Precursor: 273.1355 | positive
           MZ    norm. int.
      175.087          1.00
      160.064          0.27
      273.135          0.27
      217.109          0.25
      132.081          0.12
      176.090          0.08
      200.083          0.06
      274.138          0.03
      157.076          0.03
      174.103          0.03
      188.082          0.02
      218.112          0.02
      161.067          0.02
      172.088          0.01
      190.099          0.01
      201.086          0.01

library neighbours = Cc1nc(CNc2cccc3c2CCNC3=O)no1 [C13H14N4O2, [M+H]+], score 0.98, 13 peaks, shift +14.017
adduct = [M+H]+
neutral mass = 272.1273
candidate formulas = C8H22Cl2N6 (-0.3 ppm), C14H16N4O2 (+3.3 ppm), C13H21ClN2O2 (-3.4 ppm), C8H18F2N4O4 (-5.1 ppm), C11H20ClF3N2 (+5.6 ppm); 19 CHNOPSFCl formulas within 10 ppm
formula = C14H16N4O2
rdbe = 9
smiles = CCc1nc(CNc2cccc3c2CCNC3=O)no1
instrument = Bruker timsTOF Pro 2
collision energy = 20 eV
ccs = 167.9
